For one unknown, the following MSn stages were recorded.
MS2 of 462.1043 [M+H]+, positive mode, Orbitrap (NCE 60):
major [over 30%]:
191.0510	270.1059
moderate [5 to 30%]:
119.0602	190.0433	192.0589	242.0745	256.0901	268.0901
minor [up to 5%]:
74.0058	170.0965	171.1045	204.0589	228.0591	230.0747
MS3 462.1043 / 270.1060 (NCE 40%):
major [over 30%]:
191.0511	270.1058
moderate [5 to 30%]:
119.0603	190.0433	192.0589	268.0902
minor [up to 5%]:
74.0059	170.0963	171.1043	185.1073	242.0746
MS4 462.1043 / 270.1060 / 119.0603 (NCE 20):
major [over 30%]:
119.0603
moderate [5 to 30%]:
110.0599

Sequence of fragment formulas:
C22H22ClFN3O3S+, minus C7H6ClFO3 gives C15H16N3S+, minus C8H9NS gives C7H7N2+
Proposed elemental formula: C22H21ClFN3O3S. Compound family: Benzenoids / Phenol ethers. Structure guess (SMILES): O=C(O)C1(Cc2cccc(Nc3nccs3)n2)CCC(Oc2cccc(Cl)c2F)CC1.
